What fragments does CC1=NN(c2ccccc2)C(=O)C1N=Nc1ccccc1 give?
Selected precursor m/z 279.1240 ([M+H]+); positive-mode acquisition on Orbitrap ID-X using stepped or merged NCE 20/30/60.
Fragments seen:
65.0384|170
92.0494|291
93.0572|999
95.0490|334
119.0604|202
186.0665|190
279.1248|985
